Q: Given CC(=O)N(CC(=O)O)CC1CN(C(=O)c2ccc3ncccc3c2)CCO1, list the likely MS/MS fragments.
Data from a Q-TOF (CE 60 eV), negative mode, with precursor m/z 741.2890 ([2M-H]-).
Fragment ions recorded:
<mz_values>328.130 370.140 172.040 215.082 72.045 284.141</mz_values>
<intensity_values>100.0 42.8 15.7 8.9 7.2 5.7</intensity_values>
<ion>"C17H18N3O4-" "C19H20N3O5-" "" "C12H11N2O2-" "C3H6NO-" "C16H18N3O2-"</ion>
CCS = 253.4
